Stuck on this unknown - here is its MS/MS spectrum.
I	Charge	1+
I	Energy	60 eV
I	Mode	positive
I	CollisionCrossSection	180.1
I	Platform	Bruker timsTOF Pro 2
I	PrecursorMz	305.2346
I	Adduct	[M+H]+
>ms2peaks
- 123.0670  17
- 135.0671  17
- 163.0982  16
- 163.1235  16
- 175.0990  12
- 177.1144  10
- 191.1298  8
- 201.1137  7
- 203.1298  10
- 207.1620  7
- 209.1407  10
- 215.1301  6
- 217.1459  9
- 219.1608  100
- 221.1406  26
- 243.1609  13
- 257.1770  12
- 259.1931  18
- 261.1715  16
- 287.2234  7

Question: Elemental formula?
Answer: C17H28N4O
Question: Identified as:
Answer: 1-{1-[6-(3,5-dimethylpiperidin-1-yl)pyrimidin-4-yl]pyrrolidin-3-yl}ethan-1-ol
Question: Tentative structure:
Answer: CC1CC(C)CN(c2cc(N3CCC(C(C)O)C3)ncn2)C1
